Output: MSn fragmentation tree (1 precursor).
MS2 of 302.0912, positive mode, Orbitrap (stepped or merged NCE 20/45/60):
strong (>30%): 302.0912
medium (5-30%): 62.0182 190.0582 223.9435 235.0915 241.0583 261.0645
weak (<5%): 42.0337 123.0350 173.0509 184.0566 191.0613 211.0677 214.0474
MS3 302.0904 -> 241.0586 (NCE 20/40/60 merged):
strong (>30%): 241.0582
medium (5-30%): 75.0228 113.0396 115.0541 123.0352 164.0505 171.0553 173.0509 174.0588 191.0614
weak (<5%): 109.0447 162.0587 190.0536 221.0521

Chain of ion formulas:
C13H12F4N3O+ -(C2H4FN)-> C11H8F3N2O+
- Name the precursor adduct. [M+H]+
- What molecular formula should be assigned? C13H11F4N3O
- Putative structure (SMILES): Cc1nc(Nc2ccc(OC(F)F)cc2)cc(C(F)F)n1
- Name: N-[4-(difluoromethoxy)phenyl]-6-(difluoromethyl)-2-methylpyrimidin-4-amine
